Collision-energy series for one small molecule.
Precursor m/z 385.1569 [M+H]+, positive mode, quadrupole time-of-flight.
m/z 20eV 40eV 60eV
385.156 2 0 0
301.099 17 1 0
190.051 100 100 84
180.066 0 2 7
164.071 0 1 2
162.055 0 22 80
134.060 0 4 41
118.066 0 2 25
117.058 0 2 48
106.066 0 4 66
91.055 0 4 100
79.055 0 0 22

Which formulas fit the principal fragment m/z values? 301.099 C16H14FN2O3+, 162.055 C9H8NO2+, 134.060 C8H8NO+, 79.055 C6H7+
Write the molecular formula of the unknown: C21H21FN2O4
SMILES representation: C(=O)(c1cccc(N2CCOC2=O)c1)N(c1cccc(F)c1)C1CCOCC1
